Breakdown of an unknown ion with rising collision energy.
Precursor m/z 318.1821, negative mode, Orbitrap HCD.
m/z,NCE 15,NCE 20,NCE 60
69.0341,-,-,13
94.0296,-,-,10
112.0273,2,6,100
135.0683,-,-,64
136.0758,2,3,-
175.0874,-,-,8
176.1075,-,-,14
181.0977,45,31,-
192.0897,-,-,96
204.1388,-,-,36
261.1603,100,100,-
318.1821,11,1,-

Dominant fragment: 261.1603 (C15H21N2O2-) at low energy, 112.0273 (C4H4N2O2-) at high energy.
Question: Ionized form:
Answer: [M-H]-
Question: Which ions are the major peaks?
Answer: 261.1603 C15H21N2O2-, 192.0897 C10H12N2O2-, 181.0977 C9H13N2O2-, 135.0683 C8H9NO-, 112.0273 C4H4N2O2-, 94.0296 C5H4NO-
Question: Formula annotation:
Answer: C17H25N3O3
Question: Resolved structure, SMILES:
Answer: CCc1cc(C(=O)N(CC(=O)NC)CC2CCC2)cn(C)c1=O
